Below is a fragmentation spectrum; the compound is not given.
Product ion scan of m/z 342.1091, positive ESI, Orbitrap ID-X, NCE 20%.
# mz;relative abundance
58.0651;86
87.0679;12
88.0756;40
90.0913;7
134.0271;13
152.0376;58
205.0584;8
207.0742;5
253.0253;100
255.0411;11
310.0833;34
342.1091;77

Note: [M+H]+ assumed; M = 342.1091 - 1.0073 = 341.1018 Da.
Tolerance 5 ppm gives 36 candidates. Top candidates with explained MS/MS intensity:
C10H15N9O3S -0.1 ppm, 100%
C12H18F3N3O3S -0.8 ppm, 100%
C14H16FN3O6 -1.4 ppm, 100%
Fragments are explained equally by C12H18F3N3O3S and C10H15N9O3S; identified formula C12H18F3N3O3S (-0.8 ppm, RDBE 4).
Assigned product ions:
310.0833 C11H15F3N3O2S+, loss of methanol (CH4O)
253.0253 C8H8F3N2O2S+, loss of C4H11NO
152.0376 C4H10NO3S+, loss of C8H9F3N2
88.0756 C4H10NO+, loss of C8H9F3N2O2S
58.0651 C3H8N+, loss of C9H11F3N2O3S
The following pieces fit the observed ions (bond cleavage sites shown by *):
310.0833 *CCN(C)S(=O)(=O)c1cnc(NCC)c(C(F)(F)F)c1
253.0253 *S(=O)(=O)c1cnc(NCC)c(C(F)(F)F)c1
152.0376 *S(=O)(=O)N(C)CCOC
88.0756 *N(C)CCOC
The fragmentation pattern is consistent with CCNc1ncc(S(=O)(=O)N(C)CCOC)cc1C(F)(F)F, formula C12H18F3N3O3S.
